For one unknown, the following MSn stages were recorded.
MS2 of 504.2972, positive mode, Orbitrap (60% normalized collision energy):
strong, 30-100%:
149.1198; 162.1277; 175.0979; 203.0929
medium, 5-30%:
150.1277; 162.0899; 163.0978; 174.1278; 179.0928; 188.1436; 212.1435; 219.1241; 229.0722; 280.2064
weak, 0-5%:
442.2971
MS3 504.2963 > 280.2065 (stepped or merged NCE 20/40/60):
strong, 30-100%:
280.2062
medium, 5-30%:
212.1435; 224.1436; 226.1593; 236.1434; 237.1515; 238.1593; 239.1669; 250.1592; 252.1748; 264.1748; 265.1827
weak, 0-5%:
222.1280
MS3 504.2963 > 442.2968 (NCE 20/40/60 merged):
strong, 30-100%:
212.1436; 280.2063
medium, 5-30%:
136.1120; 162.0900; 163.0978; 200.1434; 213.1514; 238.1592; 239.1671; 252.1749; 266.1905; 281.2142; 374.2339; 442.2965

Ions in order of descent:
C29H38N5O3+ -(C9H12N4O3)-> C20H26N+
C29H38N5O3+ -(CH2O3)-> C28H36N5+
{"adduct": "[M+H]+", "formula": "C29H37N5O3", "class": "Organoheterocyclic compounds / Triazolopyrimidines", "smiles": "CCc1cc(CCC2(C3CCCC3)CC(O)=C(Cc3nc4nc(C)cc(C)n4n3)C(=O)O2)cc(CC)n1", "name": "Filibuvir"}
